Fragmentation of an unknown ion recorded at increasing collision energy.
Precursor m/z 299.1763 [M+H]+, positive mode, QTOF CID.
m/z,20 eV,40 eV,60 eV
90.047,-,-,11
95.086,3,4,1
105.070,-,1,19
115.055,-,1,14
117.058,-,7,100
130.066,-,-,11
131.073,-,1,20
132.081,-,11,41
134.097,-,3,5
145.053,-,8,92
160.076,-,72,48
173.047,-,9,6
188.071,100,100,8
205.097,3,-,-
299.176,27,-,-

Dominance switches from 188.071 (C11H10NO2+) to 117.058 (C8H7N+) across the collision energy range.
Peak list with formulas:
188.071 C11H10NO2+, 160.076 C10H10NO+, 145.053 C9H7NO+, 132.081 C9H10N+, 131.073 C9H9N+, 130.066 C9H8N+, 117.058 C8H7N+, 115.055 C9H7+
Anyone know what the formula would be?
C18H22N2O2
Compound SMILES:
CC1(C)C(=O)Nc2cc(C(=O)NCC3(C4CC4)CC3)ccc21
